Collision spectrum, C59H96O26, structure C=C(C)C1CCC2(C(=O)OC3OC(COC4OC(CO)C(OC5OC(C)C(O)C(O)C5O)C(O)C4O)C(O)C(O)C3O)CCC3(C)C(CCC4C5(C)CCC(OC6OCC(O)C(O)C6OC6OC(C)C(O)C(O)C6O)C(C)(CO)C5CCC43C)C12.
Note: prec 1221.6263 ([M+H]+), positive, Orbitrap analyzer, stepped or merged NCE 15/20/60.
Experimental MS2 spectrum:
++ (5-30%) | 69.0334 [C4H5O+] 273.0980 [C12H17O7+]
+++ (30-100%) | 71.0489 [C4H7O+] 83.0490 [C5H7O+] 85.0282 [C4H5O2+] 111.0440 [C6H7O2+] 129.0545 [C6H9O3+] 147.0653 [C6H11O4+] 279.1085 [C11H19O8+] 293.1243 [C12H21O8+] 309.1190 [C12H21O9+] 437.3432
